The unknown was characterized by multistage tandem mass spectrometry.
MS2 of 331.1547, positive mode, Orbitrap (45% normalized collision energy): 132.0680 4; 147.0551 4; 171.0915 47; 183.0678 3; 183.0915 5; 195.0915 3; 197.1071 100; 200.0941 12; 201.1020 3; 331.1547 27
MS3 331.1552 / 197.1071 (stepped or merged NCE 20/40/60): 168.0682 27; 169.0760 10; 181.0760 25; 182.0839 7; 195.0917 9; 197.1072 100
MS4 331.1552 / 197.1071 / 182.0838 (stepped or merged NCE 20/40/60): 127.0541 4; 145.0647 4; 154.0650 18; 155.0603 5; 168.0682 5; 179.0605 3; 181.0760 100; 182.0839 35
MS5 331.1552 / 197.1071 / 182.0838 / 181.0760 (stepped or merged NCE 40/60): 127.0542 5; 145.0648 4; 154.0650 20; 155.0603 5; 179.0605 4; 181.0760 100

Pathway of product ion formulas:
C20H19N4O+, minus C7H6N2O gives C13H13N2+, minus CH3 gives C12H10N2+, minus H gives C12H9N2+
{"adduct": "[M+H]+", "formula": "C20H18N4O", "smiles": "c1cnc2nc(C3CCN(c4nccc5occc45)CC3)ccc2c1"}
